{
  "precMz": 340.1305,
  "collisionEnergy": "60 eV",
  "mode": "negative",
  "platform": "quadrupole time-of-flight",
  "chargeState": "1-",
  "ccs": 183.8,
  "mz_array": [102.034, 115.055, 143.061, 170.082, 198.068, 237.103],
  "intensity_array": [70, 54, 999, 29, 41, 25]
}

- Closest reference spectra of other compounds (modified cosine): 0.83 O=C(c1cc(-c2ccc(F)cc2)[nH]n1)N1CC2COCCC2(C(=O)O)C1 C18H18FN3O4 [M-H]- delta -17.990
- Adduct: [M-H]-
- Which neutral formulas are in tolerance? C18H19N3O4 (+0.6 ppm), C13H20ClN7O2 (+3.2 ppm), C12H20N7O3P (+3.7 ppm), C16H16FN7O (-6.6 ppm); 58 CHNOPSFCl formulas within 10 ppm
- what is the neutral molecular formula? C18H19N3O4
- Main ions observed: 198.068 C11H8N3O-, 143.061 C9H7N2-, 102.034 C7H4N-
- Elucidated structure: [nH]1nc(C(=O)N2CC3COCCC3(C(=O)O)C2)cc1-c1ccccc1
